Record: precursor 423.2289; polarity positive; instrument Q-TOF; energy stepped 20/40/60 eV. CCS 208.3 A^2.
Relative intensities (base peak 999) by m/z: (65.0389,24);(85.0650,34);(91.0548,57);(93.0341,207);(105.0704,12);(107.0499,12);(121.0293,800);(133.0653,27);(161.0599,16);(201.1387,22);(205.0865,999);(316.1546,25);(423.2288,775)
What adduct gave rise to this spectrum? [M+H]+. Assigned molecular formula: C25H30N2O4. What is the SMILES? O=C(NCc1ccccc1)C1CCN(C(=O)c2cccc(OCC3CCCO3)c2)CC1.
